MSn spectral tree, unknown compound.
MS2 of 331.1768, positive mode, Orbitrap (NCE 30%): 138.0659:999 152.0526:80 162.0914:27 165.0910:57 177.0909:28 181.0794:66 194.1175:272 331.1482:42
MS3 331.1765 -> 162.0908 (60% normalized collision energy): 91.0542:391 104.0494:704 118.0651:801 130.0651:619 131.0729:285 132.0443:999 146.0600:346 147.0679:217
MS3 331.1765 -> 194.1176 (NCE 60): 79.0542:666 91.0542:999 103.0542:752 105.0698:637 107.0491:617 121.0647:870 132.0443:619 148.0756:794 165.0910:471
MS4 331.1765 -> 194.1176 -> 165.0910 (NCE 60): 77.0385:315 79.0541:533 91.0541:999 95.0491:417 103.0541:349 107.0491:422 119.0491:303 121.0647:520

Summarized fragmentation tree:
C17H23N4O3+ -(C7H11N3O2)-> C10H12NO+
C17H23N4O3+ -(C6H7N3O)-> C11H16NO2+ -(CH3N)-> C10H13O2+
ADDUCT	[M+H]+
FORMULA	C17H22N4O3
SMILES	COc1cc2c(cc1OC)CN(C(=O)Nc1cc(C)nn1C)CC2
